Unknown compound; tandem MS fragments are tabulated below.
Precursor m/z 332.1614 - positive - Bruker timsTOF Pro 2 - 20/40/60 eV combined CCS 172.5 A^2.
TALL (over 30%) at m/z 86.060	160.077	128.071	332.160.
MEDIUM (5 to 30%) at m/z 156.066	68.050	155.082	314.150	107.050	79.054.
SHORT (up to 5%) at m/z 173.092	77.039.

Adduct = [M+H]+
Neutral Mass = 331.1532
Precursor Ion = C17H22N3O4+
Fragments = 160.077 C10H10NO+; 128.071 C6H10NO2+; 86.060 C4H8NO+
Diagnostic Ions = 77.039 = phenyl
Formula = C17H21N3O4
Rdbe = 9
Groups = amide; alcohol; benzene ring; pyrrolidine
Smiles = CC(=O)N1CC(O)CC1C(=O)NCCc1nc2c(C)cccc2o1
Name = (2R,4R)-1-acetyl-4-hydroxy-N-[2-(4-methyl-1,3-benzoxazol-2-yl)ethyl]pyrrolidine-2-carboxamide
